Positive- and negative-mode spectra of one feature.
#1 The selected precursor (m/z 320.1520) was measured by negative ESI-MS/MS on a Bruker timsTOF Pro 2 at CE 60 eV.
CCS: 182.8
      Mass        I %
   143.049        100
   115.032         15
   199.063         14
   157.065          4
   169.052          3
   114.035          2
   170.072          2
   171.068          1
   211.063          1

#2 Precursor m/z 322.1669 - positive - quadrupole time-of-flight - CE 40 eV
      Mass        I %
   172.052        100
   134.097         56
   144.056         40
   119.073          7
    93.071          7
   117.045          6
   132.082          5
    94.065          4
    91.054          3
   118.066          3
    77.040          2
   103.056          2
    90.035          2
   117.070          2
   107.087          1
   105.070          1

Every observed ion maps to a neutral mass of 321.1593 from 320.1520 as [M-H]-; 321.1596 from 322.1669 as [M+H]+.
- Best-fit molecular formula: C18H19N5O
- Main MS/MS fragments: from the [M+H]+ precursor, 172.052 C9H6N3O+; 144.056 C8H6N3+; 134.097 C9H12N+; 119.073 C8H9N+; 93.071 C7H9+
- Structure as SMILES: c1cc(C(=O)N2CCCC2c2cccn2C)ccc1-c1ncn[nH]1
